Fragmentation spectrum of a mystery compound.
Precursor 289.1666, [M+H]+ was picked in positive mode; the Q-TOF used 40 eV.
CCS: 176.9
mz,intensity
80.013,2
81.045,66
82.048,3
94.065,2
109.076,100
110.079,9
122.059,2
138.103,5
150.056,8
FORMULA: C15H20N4O2
NAME: N-[(1-ethyl-1H-pyrazol-4-yl)methyl]-N-methyl-4,5,6,7-tetrahydro-2,1-benzoxazole-3-carboxamide
SMILES: CCn1cc(CN(C)C(=O)c2onc3c2CCCC3)cn1
